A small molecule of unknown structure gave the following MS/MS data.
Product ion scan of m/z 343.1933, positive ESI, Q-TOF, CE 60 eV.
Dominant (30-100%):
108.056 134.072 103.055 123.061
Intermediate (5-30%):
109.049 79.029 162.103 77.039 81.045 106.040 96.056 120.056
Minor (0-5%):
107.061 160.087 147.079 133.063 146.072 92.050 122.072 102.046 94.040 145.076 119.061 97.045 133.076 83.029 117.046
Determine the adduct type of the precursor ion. [M+H]+. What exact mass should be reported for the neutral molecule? 342.1856. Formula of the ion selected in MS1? C19H24FN4O+. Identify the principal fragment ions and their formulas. 162.103 C9H12N3+, 134.072 C7H8N3+, 123.061 C8H8F+, 108.056 C5H6N3+, 103.055 C8H7+, 81.045 C4H5N2+, 79.029 C4H3N2+, 77.039 C6H5+. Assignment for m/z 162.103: C9H12N3+. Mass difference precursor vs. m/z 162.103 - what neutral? C10H12FNO. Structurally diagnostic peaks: 77.039 = phenyl. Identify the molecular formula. C19H23FN4O. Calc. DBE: 10. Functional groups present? amide; aniline nitrogen; benzene ring; piperidine; pyrimidine; aryl fluoride. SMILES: CC(CC(=O)NC1CCN(c2ncccn2)CC1)c1cccc(F)c1.
